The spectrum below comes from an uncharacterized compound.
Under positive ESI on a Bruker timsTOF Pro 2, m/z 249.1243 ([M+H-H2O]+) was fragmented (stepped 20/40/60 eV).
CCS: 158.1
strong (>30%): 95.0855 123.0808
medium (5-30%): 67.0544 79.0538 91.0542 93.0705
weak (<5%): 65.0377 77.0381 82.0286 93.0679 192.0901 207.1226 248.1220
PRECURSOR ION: C13H17N2O3+
FORMULA: C13H18N2O4
SMILES: o1nc(C)cc1C(=O)NC1CCCCCC1C(=O)O
